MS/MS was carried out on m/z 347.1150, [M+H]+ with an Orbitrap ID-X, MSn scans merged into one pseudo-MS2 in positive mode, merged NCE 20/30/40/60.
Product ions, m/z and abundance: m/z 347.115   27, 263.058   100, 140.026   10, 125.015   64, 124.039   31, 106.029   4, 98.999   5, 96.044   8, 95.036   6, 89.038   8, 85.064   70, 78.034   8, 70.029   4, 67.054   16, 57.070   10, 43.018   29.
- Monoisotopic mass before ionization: 346.1084
- Precursor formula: C18H20ClN2O3+
- What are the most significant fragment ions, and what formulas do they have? 263.058 C13H12ClN2O2+; 125.015 C7H6Cl+; 85.064 C5H9O+
- Deduce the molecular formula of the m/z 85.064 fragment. C5H9O+
- Which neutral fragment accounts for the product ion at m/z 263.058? C5H8O
- Class-specific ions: 125.015 = chlorobenzyl, 57.070 = butyl cation
- What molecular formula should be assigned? C18H19ClN2O3
- Hydrogen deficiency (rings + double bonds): 10
- Can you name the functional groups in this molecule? amide; benzene ring; pyridine; aryl chloride
- Compound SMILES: O=C(NCc1ccc(Cl)cc1)c1ccc(OCC2CCCO2)nc1
